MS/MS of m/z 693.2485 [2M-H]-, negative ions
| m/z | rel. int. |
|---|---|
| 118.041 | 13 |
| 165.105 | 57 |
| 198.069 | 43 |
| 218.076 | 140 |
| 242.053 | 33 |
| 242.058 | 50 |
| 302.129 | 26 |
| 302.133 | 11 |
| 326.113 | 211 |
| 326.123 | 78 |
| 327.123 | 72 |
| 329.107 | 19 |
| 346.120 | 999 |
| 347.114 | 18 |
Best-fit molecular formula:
C17H18FN3O4
Fragment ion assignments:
242.058 C12H8N3O3-
What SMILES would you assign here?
Cc1c(C(=O)Nc2cc(C(=O)O)ccc2F)cnn1C1CCOCC1
Instrument:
Bruker timsTOF Pro 2
Which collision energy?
40 eV
CCS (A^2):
257.4
